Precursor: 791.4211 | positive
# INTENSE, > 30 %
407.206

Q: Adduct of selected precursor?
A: [2M+Na]+
Q: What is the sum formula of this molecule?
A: C21H28N4O3
Q: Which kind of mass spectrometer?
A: Bruker timsTOF Pro 2
Q: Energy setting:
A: 40 eV
Q: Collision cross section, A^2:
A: 281.0
